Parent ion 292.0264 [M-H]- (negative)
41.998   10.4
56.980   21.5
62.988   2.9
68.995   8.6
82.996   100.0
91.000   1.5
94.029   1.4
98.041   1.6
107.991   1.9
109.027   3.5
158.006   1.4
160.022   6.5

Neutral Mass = 293.0333
Formula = C11H10F3NO3S
Fragments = 160.022 C6H4F2NO2-, 68.995 CF3-, 41.998 CNO-
Smiles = O=C(c1cccs1)N1CCC(C(=O)O)(C(F)(F)F)C1
Instrument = Orbitrap ID-X
Collision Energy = NCE 60
